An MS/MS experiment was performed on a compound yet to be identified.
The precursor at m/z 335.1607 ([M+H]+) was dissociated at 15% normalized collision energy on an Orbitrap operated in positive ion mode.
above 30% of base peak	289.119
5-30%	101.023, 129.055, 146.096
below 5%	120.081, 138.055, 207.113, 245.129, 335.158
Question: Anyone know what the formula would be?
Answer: C17H22N2O5
Question: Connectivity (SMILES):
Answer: CCOC(=O)CCC(=O)NCC1CN(c2ccc(C)cc2)C(=O)O1
